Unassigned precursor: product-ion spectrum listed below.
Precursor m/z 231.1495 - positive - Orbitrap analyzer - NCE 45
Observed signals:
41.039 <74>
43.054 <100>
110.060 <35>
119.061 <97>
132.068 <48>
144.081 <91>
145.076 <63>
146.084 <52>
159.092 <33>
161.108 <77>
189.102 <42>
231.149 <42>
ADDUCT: [M+H]+
FORMULA: C14H18N2O
SMILES: CC(C)C(=O)c1c(C(C)C)nn2ccccc12
NAME: ibudilast
